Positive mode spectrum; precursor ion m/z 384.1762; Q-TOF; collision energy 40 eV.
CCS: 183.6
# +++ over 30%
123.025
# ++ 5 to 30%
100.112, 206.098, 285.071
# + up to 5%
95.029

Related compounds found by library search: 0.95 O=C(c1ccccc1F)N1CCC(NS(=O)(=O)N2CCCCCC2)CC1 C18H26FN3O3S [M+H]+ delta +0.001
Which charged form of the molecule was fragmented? [M+H]+
Formula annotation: C18H26FN3O3S
Label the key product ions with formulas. 206.098 C12H13FNO+, 123.025 C7H4FO+, 100.112 C6H14N+
Suggested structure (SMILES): CC1CCCN(S(=O)(=O)NC2CCN(C(=O)c3ccccc3F)CC2)C1
What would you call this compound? N-[1-(2-fluorobenzoyl)piperidin-4-yl]-3-methylpiperidine-1-sulfonamide
